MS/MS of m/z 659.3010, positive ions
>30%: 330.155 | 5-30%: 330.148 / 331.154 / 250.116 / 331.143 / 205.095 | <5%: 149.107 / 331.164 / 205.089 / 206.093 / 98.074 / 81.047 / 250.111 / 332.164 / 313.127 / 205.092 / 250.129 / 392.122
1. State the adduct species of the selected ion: [2M+H]+
2. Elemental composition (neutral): C14H18F3N5O
3. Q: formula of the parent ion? C28H37F6N10O2+
4. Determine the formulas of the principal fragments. 205.095 C9H12F3N2+, 149.107 C9H13N2+
5. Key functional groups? amide; imidazole; pyrazole; trifluoromethyl
6. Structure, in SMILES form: Cc1nn(CC(F)(F)F)c(C)c1C(C)C(=O)NCc1ncc[nH]1
7. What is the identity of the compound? 2-[3,5-dimethyl-1-(2,2,2-trifluoroethyl)-1H-pyrazol-4-yl]-N-[(1H-imidazol-2-yl)methyl]propanamide
8. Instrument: Bruker timsTOF Pro 2
9. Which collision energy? 40 eV
